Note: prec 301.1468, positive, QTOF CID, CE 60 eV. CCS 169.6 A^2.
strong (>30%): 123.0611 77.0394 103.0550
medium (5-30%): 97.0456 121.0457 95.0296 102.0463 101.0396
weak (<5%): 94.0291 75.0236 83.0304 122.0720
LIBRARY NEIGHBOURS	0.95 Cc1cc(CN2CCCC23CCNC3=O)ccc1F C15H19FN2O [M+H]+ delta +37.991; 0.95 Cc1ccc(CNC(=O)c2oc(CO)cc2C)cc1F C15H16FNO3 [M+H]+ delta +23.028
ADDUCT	[M+H]+
FORMULA	C16H17FN4O
FRAGMENTS	123.0611 C8H8F+, 121.0457 C8H6F+, 97.0456 C6H6F+
SMILES	Cc1ccc(F)cc1CNCCc1nnc(-c2ccco2)[nH]1
